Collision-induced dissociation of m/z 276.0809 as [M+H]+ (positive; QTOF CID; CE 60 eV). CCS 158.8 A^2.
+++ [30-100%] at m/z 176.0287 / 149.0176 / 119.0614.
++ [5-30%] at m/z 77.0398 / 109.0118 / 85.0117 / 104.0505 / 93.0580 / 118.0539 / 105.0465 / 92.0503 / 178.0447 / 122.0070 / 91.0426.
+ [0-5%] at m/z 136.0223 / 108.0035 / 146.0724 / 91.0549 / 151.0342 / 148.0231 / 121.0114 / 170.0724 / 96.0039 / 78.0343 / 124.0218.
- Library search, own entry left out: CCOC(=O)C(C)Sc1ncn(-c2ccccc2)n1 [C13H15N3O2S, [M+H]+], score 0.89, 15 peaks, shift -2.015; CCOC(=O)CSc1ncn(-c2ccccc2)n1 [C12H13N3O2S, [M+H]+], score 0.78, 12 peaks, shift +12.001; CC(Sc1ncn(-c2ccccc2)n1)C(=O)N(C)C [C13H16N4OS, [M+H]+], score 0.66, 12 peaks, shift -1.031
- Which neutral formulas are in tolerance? C13H13N3O2S (+2.8 ppm), C12H18ClNO2S (-3.8 ppm), C14H14NO3P (+9.1 ppm); 34 CHNOPSFCl formulas within 10 ppm
- What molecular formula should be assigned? C13H13N3O2S
- Key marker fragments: 77.0398 = phenyl
- Contained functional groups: lactone, thioether, benzene ring
- Candidate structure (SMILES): CC1CC(Sc2ncn(-c3ccccc3)n2)C(=O)O1
